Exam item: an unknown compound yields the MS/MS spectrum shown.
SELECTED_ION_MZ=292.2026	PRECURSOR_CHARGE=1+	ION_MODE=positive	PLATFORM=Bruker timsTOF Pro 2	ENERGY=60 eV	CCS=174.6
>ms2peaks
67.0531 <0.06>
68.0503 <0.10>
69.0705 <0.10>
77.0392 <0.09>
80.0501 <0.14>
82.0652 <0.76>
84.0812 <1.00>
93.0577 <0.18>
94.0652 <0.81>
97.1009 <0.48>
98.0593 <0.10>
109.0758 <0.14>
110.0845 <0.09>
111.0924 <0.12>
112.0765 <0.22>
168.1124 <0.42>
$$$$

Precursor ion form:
[M+H]+
What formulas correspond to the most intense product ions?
94.0652 C6H8N+; 84.0812 C5H10N+; 82.0652 C5H8N+
From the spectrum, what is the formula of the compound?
C16H25N3O2
Number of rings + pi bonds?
6
Anyone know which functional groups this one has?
amide; piperidine
Any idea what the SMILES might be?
Cc1noc(C2CCN(C(=O)C3CCCC(C)C3)CC2)n1
